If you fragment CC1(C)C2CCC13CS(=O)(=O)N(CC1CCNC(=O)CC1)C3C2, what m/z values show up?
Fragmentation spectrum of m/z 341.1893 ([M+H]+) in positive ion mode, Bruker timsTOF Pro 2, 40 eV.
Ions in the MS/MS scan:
79.055 8 C6H7+
82.066 47 C5H8N+
93.071 23 C7H9+
107.086 36 C8H11+
126.092 100 C7H12NO+
135.117 22 C10H15+
277.229 8 C17H29N2O+
341.190 15 C17H29N2O3S+
CCS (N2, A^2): 174.4
